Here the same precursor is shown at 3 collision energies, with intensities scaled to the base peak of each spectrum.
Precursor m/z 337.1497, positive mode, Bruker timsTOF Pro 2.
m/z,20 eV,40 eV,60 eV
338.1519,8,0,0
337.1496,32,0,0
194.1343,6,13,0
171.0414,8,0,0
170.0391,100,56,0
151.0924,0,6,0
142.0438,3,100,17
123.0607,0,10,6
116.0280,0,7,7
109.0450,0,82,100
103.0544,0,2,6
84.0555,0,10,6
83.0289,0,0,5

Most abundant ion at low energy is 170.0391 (C6H8N3OS+); at high energy it is 109.0450 (C7H6F+).
{"adduct": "[M+H]+", "fragments": "194.1343 C12H17FN+, 170.0391 C6H8N3OS+, 142.0438 C5H8N3S+, 109.0450 C7H6F+, 84.0555 C3H6N3+", "formula": "C16H21FN4OS", "smiles": "CC(Sc1nncn1C)C(=O)NCC(C)(C)c1ccccc1F"}
